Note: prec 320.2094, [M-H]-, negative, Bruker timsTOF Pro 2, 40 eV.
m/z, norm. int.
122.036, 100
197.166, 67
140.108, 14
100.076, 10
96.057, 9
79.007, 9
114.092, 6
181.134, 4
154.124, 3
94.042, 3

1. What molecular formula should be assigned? C16H27N5O2
2. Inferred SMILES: CC1CN(C(=O)C(C)(C)C)CC(C)N1C(=O)Cc1cnnn1C
